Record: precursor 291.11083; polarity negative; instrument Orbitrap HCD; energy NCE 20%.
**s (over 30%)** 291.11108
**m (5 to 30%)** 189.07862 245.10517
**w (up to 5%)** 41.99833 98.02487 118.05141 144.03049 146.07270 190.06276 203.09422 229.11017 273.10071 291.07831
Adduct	[M-H]-
Neutral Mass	292.1172
Formula	C13H16N4O4
Smiles	Cc1cc2ncc(C(=O)NCC(C)(O)C(=O)O)c(C)n2n1
